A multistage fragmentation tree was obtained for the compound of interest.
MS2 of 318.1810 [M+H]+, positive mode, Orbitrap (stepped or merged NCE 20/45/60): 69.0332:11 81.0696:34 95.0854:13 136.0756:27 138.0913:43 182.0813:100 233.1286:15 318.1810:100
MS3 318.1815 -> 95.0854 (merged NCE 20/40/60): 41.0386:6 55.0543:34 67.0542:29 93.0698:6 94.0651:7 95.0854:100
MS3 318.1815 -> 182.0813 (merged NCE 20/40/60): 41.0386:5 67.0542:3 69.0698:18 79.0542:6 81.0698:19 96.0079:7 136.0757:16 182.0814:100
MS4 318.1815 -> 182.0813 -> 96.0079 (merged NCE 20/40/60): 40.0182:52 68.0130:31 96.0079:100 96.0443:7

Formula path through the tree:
C17H24N3O3+ -(C10H13N3O3)-> C7H11+
FORMULA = C17H23N3O3
SMILES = O=C(c1coc(C2CCCC2)n1)N1CCC(N2CCCC2=O)C1
